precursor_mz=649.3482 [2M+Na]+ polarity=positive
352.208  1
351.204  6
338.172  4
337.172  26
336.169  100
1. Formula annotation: C18H23N3O2
2. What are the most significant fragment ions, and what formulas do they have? 336.169 C18H23N3NaO2+
3. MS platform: Bruker timsTOF Pro 2
4. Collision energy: 40 eV
5. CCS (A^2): 267.6
